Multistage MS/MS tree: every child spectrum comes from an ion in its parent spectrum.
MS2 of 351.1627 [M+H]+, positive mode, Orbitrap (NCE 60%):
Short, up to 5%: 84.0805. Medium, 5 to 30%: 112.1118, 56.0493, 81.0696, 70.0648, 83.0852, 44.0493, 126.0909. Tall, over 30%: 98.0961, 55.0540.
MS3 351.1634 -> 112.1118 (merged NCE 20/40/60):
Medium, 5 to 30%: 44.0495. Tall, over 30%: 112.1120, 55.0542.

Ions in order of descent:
C17H21F2N4O2+ -(C10H7F2N3O2)-> C7H14N+
What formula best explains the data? C17H20F2N4O2
Propose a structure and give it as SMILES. CC1CCCCN1C(=O)Cn1cc(COc2cc(F)cc(F)c2)nn1
